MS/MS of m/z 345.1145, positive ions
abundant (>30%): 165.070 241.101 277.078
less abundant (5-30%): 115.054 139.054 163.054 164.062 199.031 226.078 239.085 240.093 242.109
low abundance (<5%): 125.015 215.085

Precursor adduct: [M+H]+. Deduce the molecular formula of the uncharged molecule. C22H17ClN2. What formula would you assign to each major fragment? 277.078 C19H14Cl+, 241.101 C19H13+, 165.070 C13H9+. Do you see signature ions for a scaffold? 125.015 = chlorobenzyl. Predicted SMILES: Clc1ccccc1C(c1ccccc1)(c1ccccc1)n1ccnc1. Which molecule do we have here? clotrimazole. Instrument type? Orbitrap ID-X, MSn scans merged into one pseudo-MS2. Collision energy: NCE 20/30/40/60 merged.
